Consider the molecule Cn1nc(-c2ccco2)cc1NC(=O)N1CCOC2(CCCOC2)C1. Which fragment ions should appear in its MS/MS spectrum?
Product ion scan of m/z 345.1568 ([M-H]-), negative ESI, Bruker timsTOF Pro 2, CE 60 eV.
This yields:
m=188.046 i=2 C9H6N3O2-; m=173.023 i=4; m=162.068 i=20 C8H8N3O-; m=160.052 i=8 C8H6N3O-; m=147.044 i=100; m=124.076 i=3 C7H10NO-; m=118.028 i=36 C7H4NO-; m=99.044 i=56 C5H7O2-; m=97.029 i=3 C5H5O2-; m=96.081 i=18 C6H10N-; m=94.029 i=4 C5H4NO-; m=69.034 i=26 C4H5O-
